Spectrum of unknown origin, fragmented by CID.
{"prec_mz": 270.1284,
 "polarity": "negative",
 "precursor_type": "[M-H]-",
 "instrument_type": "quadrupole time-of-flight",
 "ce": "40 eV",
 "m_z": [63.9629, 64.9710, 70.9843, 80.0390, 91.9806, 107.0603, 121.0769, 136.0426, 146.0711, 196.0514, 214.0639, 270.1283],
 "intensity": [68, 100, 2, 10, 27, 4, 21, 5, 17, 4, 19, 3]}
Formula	C12H21N3O2S
Smiles	C(C)CCS(=O)(=O)NCC1CCc2nccn2C1
